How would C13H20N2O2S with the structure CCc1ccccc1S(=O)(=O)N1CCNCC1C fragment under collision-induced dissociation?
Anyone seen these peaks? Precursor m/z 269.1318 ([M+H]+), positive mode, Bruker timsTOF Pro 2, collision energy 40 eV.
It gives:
70.0658  2 = C4H8N+
85.0768  100 = C4H9N2+
99.0924  7 = C5H11N2+
105.0705  8 = C8H9+
Ion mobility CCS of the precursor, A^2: 161.2
